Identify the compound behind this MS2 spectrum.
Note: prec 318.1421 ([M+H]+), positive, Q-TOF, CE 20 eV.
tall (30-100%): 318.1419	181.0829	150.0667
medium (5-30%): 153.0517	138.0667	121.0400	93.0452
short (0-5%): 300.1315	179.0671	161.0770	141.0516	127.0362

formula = C17H17F2N3O
smiles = Cc1nccnc1C(=O)N1CCC(c2ccc(F)c(F)c2)C1C
